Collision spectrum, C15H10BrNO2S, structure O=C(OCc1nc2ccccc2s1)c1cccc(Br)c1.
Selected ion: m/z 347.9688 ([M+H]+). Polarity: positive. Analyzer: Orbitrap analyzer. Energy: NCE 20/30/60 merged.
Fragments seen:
44.979  13
104.049  7
148.021  100
182.944  6
183.066  3
347.969  4
